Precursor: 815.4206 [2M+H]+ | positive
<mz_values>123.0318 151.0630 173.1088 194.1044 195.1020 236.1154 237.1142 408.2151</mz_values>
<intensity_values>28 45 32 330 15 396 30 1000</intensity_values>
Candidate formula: C21H25N7O2. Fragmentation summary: 408.2151 C21H26N7O2+; 236.1154 C10H14N5O2+; 194.1044 C8H12N5O+; 173.1088 C11H13N2+; 151.0630 C6H7N4O+. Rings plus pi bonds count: 13. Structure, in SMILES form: C1COCC(c2c(C)nn(-c3ccccc3)c2C)N1C(=O)c1nc2n(n1)CCCN2. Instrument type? Bruker timsTOF Pro 2. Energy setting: stepped 20/40/60 eV. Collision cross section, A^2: 275.6.
